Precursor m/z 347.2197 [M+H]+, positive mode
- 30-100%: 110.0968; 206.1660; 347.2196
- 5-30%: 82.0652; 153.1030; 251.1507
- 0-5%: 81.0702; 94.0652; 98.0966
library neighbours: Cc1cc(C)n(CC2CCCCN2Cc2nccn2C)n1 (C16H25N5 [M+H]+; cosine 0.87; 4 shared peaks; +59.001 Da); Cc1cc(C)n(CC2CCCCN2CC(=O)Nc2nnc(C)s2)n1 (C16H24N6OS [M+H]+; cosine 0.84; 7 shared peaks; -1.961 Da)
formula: C17H26N6O2
precursor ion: C17H27N6O2+
groups: amide, tertiary amine, piperidine, pyrazole
smiles: CNC(=O)Cc1noc(CN2CCCCC2Cn2nc(C)cc2C)n1
instrument: Bruker timsTOF Pro 2
collision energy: stepped 20/40/60 eV
ccs: 176.5
